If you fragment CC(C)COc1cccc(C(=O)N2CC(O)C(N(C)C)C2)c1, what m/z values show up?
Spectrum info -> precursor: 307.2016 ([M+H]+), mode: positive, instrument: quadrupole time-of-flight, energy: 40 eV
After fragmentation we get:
m/z 93.0343 ... 243; 121.0292 ... 1000; 149.0968 ... 24; 177.0915 ... 652
CCS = 182.1
